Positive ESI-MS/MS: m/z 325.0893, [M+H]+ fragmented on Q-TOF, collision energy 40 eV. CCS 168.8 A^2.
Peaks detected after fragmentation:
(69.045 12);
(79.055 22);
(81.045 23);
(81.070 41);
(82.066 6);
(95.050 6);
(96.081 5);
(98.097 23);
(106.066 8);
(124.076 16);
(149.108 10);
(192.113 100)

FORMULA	C14H17ClN4OS
SMILES	O=C(Nc1ccsc1Cl)N1CCC(Cn2cccn2)CC1
